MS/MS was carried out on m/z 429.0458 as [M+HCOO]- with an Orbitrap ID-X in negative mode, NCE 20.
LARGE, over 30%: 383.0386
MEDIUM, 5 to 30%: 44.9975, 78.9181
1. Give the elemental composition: C19H17BrN2O2
2. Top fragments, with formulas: 383.0386 C19H16BrN2O2-
3. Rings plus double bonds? 12
4. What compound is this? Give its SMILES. O=C(Nc1cc2c3c(c1)CCC(=O)N3CCC2)c1ccccc1Br
